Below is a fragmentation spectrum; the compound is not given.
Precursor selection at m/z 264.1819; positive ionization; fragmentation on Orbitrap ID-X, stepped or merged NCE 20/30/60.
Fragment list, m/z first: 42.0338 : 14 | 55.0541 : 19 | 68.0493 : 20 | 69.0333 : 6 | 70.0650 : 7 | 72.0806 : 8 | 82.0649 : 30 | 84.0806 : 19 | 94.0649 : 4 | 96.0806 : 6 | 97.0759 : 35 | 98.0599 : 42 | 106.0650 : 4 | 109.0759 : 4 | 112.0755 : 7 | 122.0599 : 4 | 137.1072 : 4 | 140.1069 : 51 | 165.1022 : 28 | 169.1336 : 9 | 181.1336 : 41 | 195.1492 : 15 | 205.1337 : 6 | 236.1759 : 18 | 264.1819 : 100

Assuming [M+H]+, subtracting the adduct gives 264.1819 - 1.0073 = 263.1746 Da for the neutral.
Got 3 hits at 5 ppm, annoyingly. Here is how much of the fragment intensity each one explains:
C13H21N5O +0.1 ppm, 100%
C13H29NS2 +1.8 ppm, 17%
C10H22FN5O2 -4.3 ppm, 73%
Highest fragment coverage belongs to C13H21N5O, which deviates by +0.1 ppm and has RDBE 6.
Fragment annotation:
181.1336 C10H17N2O+, loss of C3H5N3
165.1022 C9H13N2O+, loss of C4H9N3
140.1069 C8H14NO+, loss of C5H8N4
98.0599 C5H8NO+, loss of C8H14N4
97.0759 C5H9N2+, loss of C8H13N3O
84.0806 C5H10N+, loss of C8H12N4O
82.0649 C5H8N+, loss of C8H14N4O
68.0493 C4H6N+, loss of C9H16N4O
55.0541 C4H7+, loss of C9H15N5O
Answer: C13H21N5O, Cn1cc(CN2CCC(C(=O)N3CCCC3)C2)nn1
